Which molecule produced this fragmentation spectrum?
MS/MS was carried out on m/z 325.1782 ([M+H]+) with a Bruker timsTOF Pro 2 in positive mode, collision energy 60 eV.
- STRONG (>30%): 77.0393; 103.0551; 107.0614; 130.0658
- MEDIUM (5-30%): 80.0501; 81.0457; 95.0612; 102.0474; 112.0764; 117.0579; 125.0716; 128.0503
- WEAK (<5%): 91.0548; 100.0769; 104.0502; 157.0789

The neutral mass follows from [M+H]+ as 325.1782 - 1.0073 = 324.1709 Da.
At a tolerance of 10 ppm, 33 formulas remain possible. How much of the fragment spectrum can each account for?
C14H21FN6O2 -0.2 ppm, 100%
C15H25N4O2P -1.8 ppm, 100%
C17H20N6O +3.3 ppm, 99%
C14H24N6OS -7.1 ppm, 100%
C16H24N2O5 +7.4 ppm, 95%
Coverage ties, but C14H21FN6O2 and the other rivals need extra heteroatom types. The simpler C17H20N6O is right (+3.3 ppm; RDBE 11).
Interpretation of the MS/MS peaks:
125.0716 C6H9N2O+, loss of C11H12N4
112.0764 C6H10NO+, loss of C11H11N5
107.0614 C6H7N2+, loss of C11H14N4O
95.0612 C5H7N2+, loss of C12H14N4O
81.0457 C4H5N2+, loss of C13H16N4O
80.0501 C5H6N+, loss of C12H15N5O
77.0393 C6H5+, loss of C11H16N6O; phenyl
Parts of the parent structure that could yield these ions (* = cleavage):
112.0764 *CC1CN(C*)CCO1
107.0614 *CC(*)Cn1cccn1
95.0612 *C(*)Cn1cccn1
81.0457 *Cn1cccn1
The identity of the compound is n1nc(CN2CCOC(Cn3cccn3)C2)cn1-c1ccccc1, formula C17H20N6O.
